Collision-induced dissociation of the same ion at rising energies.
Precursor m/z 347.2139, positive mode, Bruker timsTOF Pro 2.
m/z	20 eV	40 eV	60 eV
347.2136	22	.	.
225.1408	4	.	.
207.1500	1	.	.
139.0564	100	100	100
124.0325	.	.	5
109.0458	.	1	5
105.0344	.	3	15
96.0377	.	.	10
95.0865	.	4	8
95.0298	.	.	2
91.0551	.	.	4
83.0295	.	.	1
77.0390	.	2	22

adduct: [M+H]+
formula: C20H27FN2O2
smiles: COc1ccc(CN2CCN(C(=O)C3CC4CCC3C4)CC2)cc1F
